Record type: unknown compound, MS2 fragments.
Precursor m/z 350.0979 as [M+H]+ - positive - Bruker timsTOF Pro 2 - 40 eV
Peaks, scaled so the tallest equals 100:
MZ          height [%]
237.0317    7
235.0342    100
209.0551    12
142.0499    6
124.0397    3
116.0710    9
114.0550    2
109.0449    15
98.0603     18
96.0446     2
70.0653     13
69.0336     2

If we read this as [M+H]+, the neutral should be 350.0979 - 1.0073 = 349.0906 Da.
Neutral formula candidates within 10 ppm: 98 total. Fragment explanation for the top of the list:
C13H17F2N3O4S -0.5 ppm, 96%
C11H11F4N7O2 -1.2 ppm, 96%
C14H21FNO4PS -1.9 ppm, 100%
C16H16FN3O3S +2.8 ppm, 100%
Parsimony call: C16H16FN3O3S (+2.8 ppm, RDBE 10) beats C14H21FNO4PS, which covers the fragments equally but needs more heteroatom kinds.
Here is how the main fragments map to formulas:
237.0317 C10H9N2O3S+, loss of C6H8FN
235.0342 C11H8FN2OS+, loss of C5H9NO2
209.0551 C10H10FN2S+, loss of C6H7NO3
142.0499 C6H8NO3+, loss of C10H9FN2S
124.0397 C6H6NO2+, loss of C10H11FN2OS
116.0710 C5H10NO2+, loss of C11H7FN2OS
109.0449 C7H6F+, loss of C9H11N3O3S; fluorobenzyl
98.0603 C5H8NO+, loss of C11H9FN2O2S
70.0653 C4H8N+, loss of C12H9FN2O3S; pyrrolinium (proline/pyrrolidine immonium)
It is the C16H16FN3O3S compound drawn as O=C(O)C1CCN(C(=O)Nc2ncc(Cc3ccccc3F)s2)C1.
